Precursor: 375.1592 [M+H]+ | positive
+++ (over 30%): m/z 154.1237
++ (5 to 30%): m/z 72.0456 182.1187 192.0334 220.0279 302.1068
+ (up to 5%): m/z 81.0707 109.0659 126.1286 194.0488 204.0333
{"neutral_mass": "374.1510", "candidate_formulas": "C12H22F4N6OS (+2.0 ppm), C19H23ClN4O2 (+2.6 ppm), C17H24F6S (+4.4 ppm), C22H27FS2 (-5.1 ppm), C21H26O4S (-8.7 ppm); 102 CHNOPSFCl formulas within 10 ppm", "formula": "C19H23ClN4O2", "fragments": "302.1068 C16H17ClN3O+; 192.0334 C9H7ClN3+; 182.1187 C10H16NO2+; 154.1237 C9H16NO+; 72.0456 C3H6NO+", "groups": "amide; benzene ring; pyrazole; aryl chloride", "smiles": "CN(C)C(=O)C1CCC(C(=O)Nc2ccc(Cl)cc2-n2cccn2)CC1", "instrument": "Bruker timsTOF Pro 2", "collision_energy": "40 eV", "ccs": "195.6"}
